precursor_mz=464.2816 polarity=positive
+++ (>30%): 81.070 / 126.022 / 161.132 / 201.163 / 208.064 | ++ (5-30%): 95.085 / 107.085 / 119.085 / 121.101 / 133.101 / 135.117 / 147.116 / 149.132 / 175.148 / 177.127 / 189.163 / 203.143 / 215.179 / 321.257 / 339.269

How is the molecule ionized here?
[M+H-2H2O]+
Mass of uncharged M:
499.2968
Formula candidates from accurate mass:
C27H46FNO2S2 (+0.1 ppm), C27H38FN5O3 (-0.8 ppm), C26H45NO6S (-2.6 ppm); 51 CHNOPSFCl formulas within 5 ppm
Composition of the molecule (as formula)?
C26H45NO6S
Can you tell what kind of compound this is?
Steroids and steroid derivatives / Bile acids, alcohols and derivatives
From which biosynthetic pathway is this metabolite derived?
Terpenoids; Steroids; Cholane steroids
What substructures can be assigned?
amide, alcohol, sulfonic acid, steroid-type tetracycle
Record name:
Taurodeoxycholic acid
Canonical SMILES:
CC(CCC(=O)NCCS(=O)(=O)O)C1CCC2C3CCC4CC(O)CCC4(C)C3CC(O)C12C
Genus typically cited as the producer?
Homo
Instrument:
Orbitrap ID-X
Collision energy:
NCE 30
